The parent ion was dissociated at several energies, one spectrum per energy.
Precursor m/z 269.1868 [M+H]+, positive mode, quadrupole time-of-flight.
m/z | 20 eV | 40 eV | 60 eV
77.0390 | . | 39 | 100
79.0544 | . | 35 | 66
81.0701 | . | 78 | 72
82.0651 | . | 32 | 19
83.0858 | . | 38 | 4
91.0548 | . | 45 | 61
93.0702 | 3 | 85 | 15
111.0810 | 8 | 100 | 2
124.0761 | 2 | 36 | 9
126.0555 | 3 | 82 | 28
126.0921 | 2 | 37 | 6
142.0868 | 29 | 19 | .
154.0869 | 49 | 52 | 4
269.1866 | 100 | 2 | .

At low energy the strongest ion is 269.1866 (C14H25N2O3+), but at high energy 77.0390 (C6H5+) outgrows it.
1. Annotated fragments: 154.0869 C8H12NO2+, 142.0868 C7H12NO2+, 126.0921 C7H12NO+, 126.0555 C6H8NO2+, 124.0761 C7H10NO+, 111.0810 C7H11O+, 93.0702 C7H9+, 91.0548 C7H7+
2. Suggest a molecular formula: C14H24N2O3
3. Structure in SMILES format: COCC1CCN(C(=O)N2CCC3(CCOC3)C2)C1
